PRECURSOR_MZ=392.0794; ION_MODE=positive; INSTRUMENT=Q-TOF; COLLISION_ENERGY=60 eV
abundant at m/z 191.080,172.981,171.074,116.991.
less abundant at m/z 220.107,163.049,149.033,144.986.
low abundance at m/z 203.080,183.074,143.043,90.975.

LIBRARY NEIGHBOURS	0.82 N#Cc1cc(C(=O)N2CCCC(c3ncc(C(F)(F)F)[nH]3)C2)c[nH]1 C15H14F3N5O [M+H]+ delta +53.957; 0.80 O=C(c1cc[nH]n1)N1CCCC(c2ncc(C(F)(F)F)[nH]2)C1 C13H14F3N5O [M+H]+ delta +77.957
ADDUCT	[M+H]+
NEUTRAL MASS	391.0711
CANDIDATE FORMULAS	C16H14ClF4N3O2 (+2.7 ppm), C11H19F6NO3S2 (+2.7 ppm), C14H17NO12 (-7.5 ppm); 173 CHNOPSFCl formulas within 10 ppm
FORMULA	C16H14ClF4N3O2
SMILES	O=C(c1cc(F)cc(Cl)c1O)N1CCCC(c2ncc(C(F)(F)F)[nH]2)C1
NAME	2-chloro-4-fluoro-6-{3-[5-(trifluoromethyl)-1H-imidazol-2-yl]piperidine-1-carbonyl}phenol
